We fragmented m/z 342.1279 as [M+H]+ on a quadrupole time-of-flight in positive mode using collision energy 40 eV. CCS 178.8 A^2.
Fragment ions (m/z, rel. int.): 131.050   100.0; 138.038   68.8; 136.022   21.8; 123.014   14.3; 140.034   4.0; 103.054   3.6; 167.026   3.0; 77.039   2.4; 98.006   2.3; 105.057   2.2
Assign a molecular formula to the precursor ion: C18H20N3O2S+. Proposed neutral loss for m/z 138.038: C11H12N2O2. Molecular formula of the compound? C18H19N3O2S. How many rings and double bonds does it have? 11. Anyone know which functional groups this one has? urea; benzene ring; furan; thiazole. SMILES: n1ccsc1C(NC(=O)N(C)Cc1cc2ccccc2o1)C1CC1.
